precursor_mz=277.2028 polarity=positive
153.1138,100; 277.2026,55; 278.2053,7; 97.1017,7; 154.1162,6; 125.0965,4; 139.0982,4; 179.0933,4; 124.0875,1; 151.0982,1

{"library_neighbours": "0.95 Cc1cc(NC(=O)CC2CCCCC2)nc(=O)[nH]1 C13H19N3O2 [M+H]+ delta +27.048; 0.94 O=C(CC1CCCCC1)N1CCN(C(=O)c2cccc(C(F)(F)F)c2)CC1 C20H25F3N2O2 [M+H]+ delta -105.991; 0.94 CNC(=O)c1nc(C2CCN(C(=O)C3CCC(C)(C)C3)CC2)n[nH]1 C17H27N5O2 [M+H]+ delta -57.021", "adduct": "[M+H]+", "candidate_formulas": "C15H24N4O (+1.9 ppm), C13H29N2O2P (-4.1 ppm), C14H29ClN2O (-4.8 ppm), C8H21FN10 (+7.4 ppm); 7 CHNOPSFCl formulas within 10 ppm", "formula": "C15H24N4O", "smiles": "Cc1nc(C2CCN(C(=O)C3CC3CC(C)C)C2)n[nH]1", "instrument": "Bruker timsTOF Pro 2", "collision_energy": "20 eV", "ccs": "170.1"}
